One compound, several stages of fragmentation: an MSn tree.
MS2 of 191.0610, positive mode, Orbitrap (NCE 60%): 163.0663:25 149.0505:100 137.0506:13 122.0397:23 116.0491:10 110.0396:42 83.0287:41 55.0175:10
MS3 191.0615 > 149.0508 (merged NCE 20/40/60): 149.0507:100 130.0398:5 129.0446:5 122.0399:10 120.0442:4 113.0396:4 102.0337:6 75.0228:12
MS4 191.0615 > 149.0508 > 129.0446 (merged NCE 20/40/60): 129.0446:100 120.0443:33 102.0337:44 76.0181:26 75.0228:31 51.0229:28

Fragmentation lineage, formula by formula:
C10H8FN2O+ -(C2H2O)-> C8H6FN2+ -(FH)-> C8H5N2+
Which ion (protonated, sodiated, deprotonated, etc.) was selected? [M+H-H2O]+
What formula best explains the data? C10H9FN2O2
Structure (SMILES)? O=C(O)CCc1nc2c(F)cccc2[nH]1
